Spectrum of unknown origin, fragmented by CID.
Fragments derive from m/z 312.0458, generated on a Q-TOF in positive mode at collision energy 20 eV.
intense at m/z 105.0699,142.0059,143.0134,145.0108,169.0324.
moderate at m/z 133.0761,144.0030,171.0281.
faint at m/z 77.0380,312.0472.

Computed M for [M+H]+: 312.0458 - 1.0073 = 311.0385
Accurate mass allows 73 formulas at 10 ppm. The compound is C14H14ClNO3S (+0.7 ppm, 8 rings plus double bonds).
Key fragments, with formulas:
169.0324 C8H9O2S+, loss of C6H6ClNO
142.0059 C6H5ClNO+, loss of C8H10O2S
105.0699 C8H9+, loss of C6H6ClNO3S
Possible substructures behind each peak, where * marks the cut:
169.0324 *S(=O)(=O)c1ccc(C)c(C)c1
142.0059 *Nc1cc(Cl)ccc1O
105.0699 *c1ccc(C)c(C)c1
So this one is N-(5-chloro-2-hydroxyphenyl)-3,4-dimethylbenzene-1-sulfonamide, C14H14ClNO3S, with SMILES Cc1ccc(S(=O)(=O)Nc2cc(Cl)ccc2O)cc1C.
